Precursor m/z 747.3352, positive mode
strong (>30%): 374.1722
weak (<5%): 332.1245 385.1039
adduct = [2M+H]+
formula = C19H23N3O5
fragments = 374.1722 C19H24N3O5+
rdbe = 10
name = 3-(4-{5-[3-(propan-2-yloxy)oxolan-3-yl]-1,2,4-oxadiazol-3-yl}phenyl)-1,3-oxazinan-2-one
smiles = o1nc(-c2ccc(N3CCCOC3=O)cc2)nc1C1(OC(C)C)CCOC1
instrument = Bruker timsTOF Pro 2
collision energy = 20 eV
ccs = 280.5
